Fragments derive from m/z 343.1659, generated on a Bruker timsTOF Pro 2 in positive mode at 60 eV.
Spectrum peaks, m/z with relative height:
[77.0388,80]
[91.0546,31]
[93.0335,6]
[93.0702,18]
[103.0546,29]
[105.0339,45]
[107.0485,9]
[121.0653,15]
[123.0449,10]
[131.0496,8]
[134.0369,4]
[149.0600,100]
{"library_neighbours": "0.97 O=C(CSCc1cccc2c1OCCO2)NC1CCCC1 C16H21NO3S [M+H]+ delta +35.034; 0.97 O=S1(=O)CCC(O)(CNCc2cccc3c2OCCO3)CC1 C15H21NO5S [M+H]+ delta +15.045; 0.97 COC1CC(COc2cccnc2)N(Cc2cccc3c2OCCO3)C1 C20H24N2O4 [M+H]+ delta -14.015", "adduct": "[M+H]+", "formula": "C19H22N2O4", "fragments": "149.0600 C9H9O2+, 123.0449 C7H7O2+, 121.0653 C8H9O+, 105.0339 C7H5O+, 103.0546 C8H7+, 93.0702 C7H9+, 91.0546 C7H7+, 77.0388 C6H5+", "diagnostic_ions": "91.0546 = benzyl/tropylium, 77.0388 = phenyl", "smiles": "c1cc(C(=O)N2CCC(NCc3cccc4c3OCCO4)CC2)co1", "name": "N-[(2,3-dihydro-1,4-benzodioxin-5-yl)methyl]-1-(furan-3-carbonyl)piperidin-4-amine"}
